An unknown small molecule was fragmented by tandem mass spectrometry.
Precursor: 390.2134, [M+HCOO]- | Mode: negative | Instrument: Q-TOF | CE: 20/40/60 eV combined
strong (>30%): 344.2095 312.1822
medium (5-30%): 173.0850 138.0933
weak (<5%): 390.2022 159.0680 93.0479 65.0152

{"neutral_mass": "345.2165", "precursor_ion": "C19H28N5O4-", "fragments": "344.2095 C18H26N5O2-; 312.1822 C17H22N5O-; 173.0850 C9H9N4-; 159.0680 C8H7N4-; 138.0933 C8H12NO-", "neutral_losses": "CH2O2 (formic acid from the adduct) to 344.2095", "formula": "C18H27N5O2", "rdbe": "8", "groups": "amide; methoxy; aniline nitrogen; pyrrolidine; pyrimidine", "smiles": "COC1CC(CNC(=O)C(C)=C2CCCC2)N(c2cc(N)ncn2)C1"}
